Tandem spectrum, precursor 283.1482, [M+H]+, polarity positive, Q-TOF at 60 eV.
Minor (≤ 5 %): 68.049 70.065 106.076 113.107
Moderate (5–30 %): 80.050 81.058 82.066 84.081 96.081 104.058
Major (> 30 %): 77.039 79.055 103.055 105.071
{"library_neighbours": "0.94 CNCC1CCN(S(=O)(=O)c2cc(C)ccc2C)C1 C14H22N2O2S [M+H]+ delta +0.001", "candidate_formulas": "C11H23FN2O3S (-1.5 ppm), C14H22N2O2S (+2.6 ppm), C11H21ClF2N4 (-4.8 ppm); 21 CHNOPSFCl formulas within 10 ppm", "formula": "C14H22N2O2S", "fragments": "105.071 C8H9+; 103.055 C8H7+; 96.081 C6H10N+; 79.055 C6H7+; 77.039 C6H5+", "smiles": "CCc1ccccc1S(=O)(=O)N1CC(CN(C)C)C1"}
